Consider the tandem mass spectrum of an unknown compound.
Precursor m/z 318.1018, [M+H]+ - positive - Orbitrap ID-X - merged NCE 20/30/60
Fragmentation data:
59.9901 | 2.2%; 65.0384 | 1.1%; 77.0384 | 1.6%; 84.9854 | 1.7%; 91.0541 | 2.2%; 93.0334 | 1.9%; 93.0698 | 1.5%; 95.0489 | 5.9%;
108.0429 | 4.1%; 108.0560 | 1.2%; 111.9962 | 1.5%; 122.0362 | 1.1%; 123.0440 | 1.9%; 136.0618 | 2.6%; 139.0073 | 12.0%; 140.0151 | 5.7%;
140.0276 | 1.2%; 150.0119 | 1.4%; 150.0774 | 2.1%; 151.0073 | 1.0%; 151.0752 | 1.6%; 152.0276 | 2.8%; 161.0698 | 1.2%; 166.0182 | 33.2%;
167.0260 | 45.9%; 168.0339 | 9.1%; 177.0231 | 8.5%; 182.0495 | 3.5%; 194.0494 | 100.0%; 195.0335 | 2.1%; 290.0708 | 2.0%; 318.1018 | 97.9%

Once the [M+H]+ adduct is accounted for, M = 318.1018 - 1.0073 = 317.0945 Da.
Taking C14H15N5O2S from the 28 candidates at 5 ppm (-0.4 ppm error, RDBE 10).
So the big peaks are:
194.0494 C7H8N5S+, loss of C7H8O2
182.0495 C6H8N5S+, loss of C8H8O2
177.0231 C7H5N4S+, loss of C7H11NO2
168.0339 C5H6N5S+, loss of C9H10O2
167.0260 C5H5N5S+, loss of C9H11O2
166.0182 C5H4N5S+, loss of C9H12O2
95.0489 C6H7O+, loss of C8H9N5OS
Parts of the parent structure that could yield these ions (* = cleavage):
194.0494 *CCSc1nc2ncnc(N)c2[nH]1
182.0495 *CSc1nc2ncnc(N)c2[nH]1
177.0231 *CCSc1nc2ncnc(*)c2[nH]1
168.0339 *Sc1nc2ncnc(N)c2[nH]1
Structure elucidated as COc1ccccc1OCCSc1nc2ncnc(N)c2[nH]1; its formula is C14H15N5O2S.
